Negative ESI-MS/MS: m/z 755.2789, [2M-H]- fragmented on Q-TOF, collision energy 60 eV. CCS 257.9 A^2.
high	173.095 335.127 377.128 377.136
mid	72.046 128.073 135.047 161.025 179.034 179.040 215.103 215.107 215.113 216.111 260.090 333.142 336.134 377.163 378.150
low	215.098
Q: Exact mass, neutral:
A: 378.1427
Q: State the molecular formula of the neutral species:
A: C18H22N2O7
Q: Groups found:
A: carboxylic acid; amide; benzene ring; morpholine
Q: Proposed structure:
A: CC(=O)N(CC(=O)O)CC1CN(C(=O)Cc2ccc3c(c2)OCO3)CCO1
Q: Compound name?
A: 2-[N-({4-[2-(1,3-dioxaindan-5-yl)acetyl]morpholin-2-yl}methyl)acetamido]acetic acid
